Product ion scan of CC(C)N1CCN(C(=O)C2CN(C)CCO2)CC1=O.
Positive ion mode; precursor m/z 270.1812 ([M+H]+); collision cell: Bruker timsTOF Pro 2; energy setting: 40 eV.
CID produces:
m/z: 70.066 72.081 100.076 101.071 143.117
rel_int: 198 126 999 29 69
annotation: [C4H8N+] [C4H10N+] [C5H10NO+] [C4H9N2O+] [C7H15N2O+]
Collision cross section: 168.2
